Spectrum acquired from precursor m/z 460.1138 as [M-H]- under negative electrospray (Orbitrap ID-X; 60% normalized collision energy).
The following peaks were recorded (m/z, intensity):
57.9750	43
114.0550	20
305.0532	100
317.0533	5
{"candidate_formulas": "C25H20FN3O3S (+0.3 ppm), C18H30Cl2FNO5S (+1.1 ppm), C18H20FN9OS2 (-1.2 ppm), C21H24F4NO2PS (+2.0 ppm), C13H23F3N7O4PS (-2.4 ppm); 155 CHNOPSFCl formulas within 5 ppm", "formula": "C25H20FN3O3S", "precursor_ion": "C25H19FN3O3S-", "smiles": "N#Cc1c(-c2ccc(F)cc2)cc(-c2ccccc2)nc1SCC(=O)N1CCCC1C(=O)O"}
